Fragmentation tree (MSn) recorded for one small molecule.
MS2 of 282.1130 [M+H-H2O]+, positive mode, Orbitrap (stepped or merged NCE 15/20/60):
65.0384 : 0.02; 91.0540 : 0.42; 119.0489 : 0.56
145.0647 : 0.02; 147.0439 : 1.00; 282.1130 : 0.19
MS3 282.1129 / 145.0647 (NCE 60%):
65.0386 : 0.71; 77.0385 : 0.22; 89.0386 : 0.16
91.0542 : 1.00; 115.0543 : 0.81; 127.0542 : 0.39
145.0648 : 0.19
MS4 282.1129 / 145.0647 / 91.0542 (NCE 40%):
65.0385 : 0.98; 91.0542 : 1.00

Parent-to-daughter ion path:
C17H16NO3+, minus C7H7NO2 gives C10H9O+, minus C3H2O gives C7H7+
Molecular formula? C17H17NO4. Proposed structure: O=C(C=Cc1ccc(O)cc1)NCC(O)c1ccc(O)cc1. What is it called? N-trans-p-Coumaroyloctopamine.
